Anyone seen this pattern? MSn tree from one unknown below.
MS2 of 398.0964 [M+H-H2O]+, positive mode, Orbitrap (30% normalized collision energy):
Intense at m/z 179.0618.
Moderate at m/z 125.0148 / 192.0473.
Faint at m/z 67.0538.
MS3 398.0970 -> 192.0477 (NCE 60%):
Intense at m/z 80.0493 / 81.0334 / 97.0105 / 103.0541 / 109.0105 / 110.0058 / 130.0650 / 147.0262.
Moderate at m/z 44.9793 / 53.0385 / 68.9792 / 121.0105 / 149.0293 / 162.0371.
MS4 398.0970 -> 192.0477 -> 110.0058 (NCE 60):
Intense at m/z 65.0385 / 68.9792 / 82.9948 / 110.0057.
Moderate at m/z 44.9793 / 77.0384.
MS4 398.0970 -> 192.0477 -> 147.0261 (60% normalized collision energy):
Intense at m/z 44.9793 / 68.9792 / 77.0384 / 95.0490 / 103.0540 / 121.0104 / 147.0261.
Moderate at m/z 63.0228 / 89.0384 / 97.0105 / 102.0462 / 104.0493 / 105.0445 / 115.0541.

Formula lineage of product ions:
C22H21ClNO2S+ -(C12H11ClO)-> C10H10NOS+ -(C5H6O)-> C5H4NS+
C22H21ClNO2S+ -(C12H11ClO)-> C10H10NOS+ -(CH3NO)-> C9H7S+
{"formula": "C22H22ClNO3S", "smiles": "C1CCCC1(C(=O)NCC(O)(c1ccsc1)c1ccco1)c1ccc(Cl)cc1"}
